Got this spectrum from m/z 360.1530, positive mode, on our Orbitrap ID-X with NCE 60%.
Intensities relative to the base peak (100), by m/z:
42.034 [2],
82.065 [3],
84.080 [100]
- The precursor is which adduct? [M+H]+
- What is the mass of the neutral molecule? 359.1457
- Formula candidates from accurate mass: C16H20F3N3O3 (+0.1 ppm), C13H30ClN3O2S2 (-3.0 ppm), C13H21N5O7 (+4.5 ppm), C15H25ClF3NO3 (-5.0 ppm); 39 CHNOPSFCl formulas within 5 ppm
- Which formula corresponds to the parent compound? C16H20F3N3O3
- Groups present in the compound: amide; tertiary amine; piperazine; pyrrolidine; furan; trifluoromethyl
- Structure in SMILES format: CN1CCCC1C(=O)N1CCN(C(=O)c2ccoc2C(F)(F)F)CC1
